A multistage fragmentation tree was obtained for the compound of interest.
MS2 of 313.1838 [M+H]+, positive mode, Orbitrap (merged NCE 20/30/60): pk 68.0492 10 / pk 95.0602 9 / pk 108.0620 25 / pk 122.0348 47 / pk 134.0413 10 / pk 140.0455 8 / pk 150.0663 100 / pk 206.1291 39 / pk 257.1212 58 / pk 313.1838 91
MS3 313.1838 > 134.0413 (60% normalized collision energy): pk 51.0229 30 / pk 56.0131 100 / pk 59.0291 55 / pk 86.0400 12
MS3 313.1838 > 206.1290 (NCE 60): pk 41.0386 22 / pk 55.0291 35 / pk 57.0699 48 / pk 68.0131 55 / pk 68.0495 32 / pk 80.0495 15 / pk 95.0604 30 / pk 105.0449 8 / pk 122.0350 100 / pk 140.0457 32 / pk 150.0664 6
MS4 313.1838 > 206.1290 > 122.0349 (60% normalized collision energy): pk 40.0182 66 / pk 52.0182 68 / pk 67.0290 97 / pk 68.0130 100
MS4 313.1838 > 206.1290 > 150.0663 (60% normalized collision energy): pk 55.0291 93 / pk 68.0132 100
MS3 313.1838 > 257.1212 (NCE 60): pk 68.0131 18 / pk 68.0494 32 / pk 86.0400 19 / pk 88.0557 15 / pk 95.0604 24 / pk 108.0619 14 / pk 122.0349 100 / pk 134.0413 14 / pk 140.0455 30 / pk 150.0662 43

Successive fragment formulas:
C15H23F2N4O+ -(C10H17N3)-> C5H6F2NO+
C15H23F2N4O+ -(C4H7F2N)-> C11H16N3O+ -(C4H8)-> C7H8N3O+
C15H23F2N4O+ -(C4H8)-> C11H15F2N4O+
{"formula": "C15H22F2N4O", "smiles": "C1CN(C(=O)Nc2cnn(C(C)CC)c2C2CC2)CC1(F)F"}
